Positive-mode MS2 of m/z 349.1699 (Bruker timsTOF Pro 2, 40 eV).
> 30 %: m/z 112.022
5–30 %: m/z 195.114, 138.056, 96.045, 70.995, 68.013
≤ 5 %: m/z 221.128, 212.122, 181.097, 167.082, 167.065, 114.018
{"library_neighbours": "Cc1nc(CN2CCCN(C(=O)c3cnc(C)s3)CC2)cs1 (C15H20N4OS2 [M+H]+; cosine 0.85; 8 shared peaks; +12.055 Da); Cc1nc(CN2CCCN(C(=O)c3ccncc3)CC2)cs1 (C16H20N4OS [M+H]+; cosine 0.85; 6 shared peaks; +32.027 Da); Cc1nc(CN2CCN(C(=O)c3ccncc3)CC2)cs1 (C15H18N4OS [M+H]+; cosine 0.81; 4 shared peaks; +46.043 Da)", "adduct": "[M+H]+", "formula": "C17H24N4O2S", "fragments": "138.056 C7H8NO2+, 112.022 C5H6NS+, 96.045 C5H6NO+", "smiles": "CCc1noc(C)c1C(=O)N1CCCN(Cc2csc(C)n2)CC1", "name": "1-(3-ethyl-5-methyl-1,2-oxazole-4-carbonyl)-4-[(2-methyl-1,3-thiazol-4-yl)methyl]-1,4-diazepane"}
